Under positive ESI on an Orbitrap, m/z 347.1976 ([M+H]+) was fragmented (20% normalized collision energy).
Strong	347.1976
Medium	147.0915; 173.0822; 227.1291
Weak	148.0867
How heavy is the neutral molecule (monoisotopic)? 346.1906. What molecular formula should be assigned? C20H22N6. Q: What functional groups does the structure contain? benzene ring; pyridine; piperazine. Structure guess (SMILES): Cc1cccc(-c2nnc(C)c(N3CCN(c4ccccn4)CC3)n2)c1. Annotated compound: 6-METHYL-3-(3-METHYLPHENYL)-5-[4-(PYRIDIN-2-YL)PIPERAZIN-1-YL]-1,2,4-TRIAZINE.
